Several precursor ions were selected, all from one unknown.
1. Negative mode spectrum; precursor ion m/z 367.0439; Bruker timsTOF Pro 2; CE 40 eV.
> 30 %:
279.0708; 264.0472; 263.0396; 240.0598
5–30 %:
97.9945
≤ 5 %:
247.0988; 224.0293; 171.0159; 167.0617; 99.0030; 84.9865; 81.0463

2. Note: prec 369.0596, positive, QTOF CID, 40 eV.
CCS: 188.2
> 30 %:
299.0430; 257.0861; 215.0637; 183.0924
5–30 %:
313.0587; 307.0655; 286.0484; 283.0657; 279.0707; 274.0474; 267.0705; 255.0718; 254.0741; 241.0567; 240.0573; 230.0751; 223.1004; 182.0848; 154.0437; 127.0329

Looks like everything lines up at 368.0512 from 367.0439 as [M-H]-, 368.0523 from 369.0596 as [M+H]+ neutral.
Anyone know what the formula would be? C16H12N6OS2. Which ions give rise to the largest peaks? from the [M-H]- precursor, 263.0396 C14H7N4S-, 240.0598 C13H10N3S-. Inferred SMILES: Cn1ccnc1-c1sc(NC(=O)c2cnns2)nc1-c1ccccc1. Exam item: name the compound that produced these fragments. N-[5-(1-methyl-1H-imidazol-2-yl)-4-phenyl-1,3-thiazol-2-yl]-1,2,3-thiadiazole-5-carboxamide.
